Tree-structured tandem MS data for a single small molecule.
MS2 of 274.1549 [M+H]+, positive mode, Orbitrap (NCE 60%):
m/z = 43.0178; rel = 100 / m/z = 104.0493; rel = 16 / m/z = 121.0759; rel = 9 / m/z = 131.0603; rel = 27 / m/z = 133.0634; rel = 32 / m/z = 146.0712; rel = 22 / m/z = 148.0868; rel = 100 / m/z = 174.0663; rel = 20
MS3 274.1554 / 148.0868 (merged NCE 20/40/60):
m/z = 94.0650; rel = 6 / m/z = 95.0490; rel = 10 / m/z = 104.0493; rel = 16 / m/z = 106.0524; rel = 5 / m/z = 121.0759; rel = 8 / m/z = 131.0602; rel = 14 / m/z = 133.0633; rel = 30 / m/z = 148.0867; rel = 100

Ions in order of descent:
C15H20N3O2+, minus C7H10O2 gives C8H10N3+
FORMULA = C15H19N3O2
SMILES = C1C(C)OC(C(=O)Nc2cc(C)c3cn[nH]c3c2)C1C
